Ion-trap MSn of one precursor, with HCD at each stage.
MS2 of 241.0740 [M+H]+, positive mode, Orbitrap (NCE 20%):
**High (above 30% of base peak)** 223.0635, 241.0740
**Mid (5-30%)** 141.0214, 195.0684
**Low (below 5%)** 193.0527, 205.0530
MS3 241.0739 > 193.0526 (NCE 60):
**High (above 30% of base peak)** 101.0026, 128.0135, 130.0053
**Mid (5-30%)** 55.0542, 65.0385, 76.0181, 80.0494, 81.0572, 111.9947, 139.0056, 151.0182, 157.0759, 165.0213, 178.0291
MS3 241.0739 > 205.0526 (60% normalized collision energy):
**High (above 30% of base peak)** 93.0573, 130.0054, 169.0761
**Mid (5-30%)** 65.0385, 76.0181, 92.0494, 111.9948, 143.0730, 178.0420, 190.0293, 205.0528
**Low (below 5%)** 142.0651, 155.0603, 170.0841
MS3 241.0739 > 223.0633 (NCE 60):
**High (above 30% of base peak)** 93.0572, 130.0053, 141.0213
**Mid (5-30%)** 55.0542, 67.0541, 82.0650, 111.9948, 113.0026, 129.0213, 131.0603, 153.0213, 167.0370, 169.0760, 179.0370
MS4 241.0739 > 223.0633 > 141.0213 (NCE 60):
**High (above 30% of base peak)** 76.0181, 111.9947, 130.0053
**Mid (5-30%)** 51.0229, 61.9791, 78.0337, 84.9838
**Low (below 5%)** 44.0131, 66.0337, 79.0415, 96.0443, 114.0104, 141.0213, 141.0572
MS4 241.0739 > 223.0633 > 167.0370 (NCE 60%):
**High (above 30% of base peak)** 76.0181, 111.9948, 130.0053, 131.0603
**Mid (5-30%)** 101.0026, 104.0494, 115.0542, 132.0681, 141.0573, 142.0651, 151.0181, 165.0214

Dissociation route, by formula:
C11H14ClN2O2+ -(CH4O2)-> C10H10ClN2+
C11H14ClN2O2+ -(H4O2)-> C11H10ClN2+
C11H14ClN2O2+ -(H2O)-> C11H12ClN2O+ -(C5H6O)-> C6H6ClN2+
C11H14ClN2O2+ -(H2O)-> C11H12ClN2O+ -(C3H4O)-> C8H8ClN2+
Formula: C11H13ClN2O2
Smiles: O=C(O)C1CCN(c2ccc(Cl)cn2)CC1
